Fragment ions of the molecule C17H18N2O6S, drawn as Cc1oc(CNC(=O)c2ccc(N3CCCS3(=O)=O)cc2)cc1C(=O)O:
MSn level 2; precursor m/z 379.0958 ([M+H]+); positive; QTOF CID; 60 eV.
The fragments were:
> 30 %: 121.029 [C7H5O2+] 139.039 [C7H7O3+] 132.045 [C8H6NO+]
5–30 %: 79.018 [C5H3O+] 224.037 [C10H10NO3S+] 104.050 [C7H6N+] 93.034 [C6H5O+]
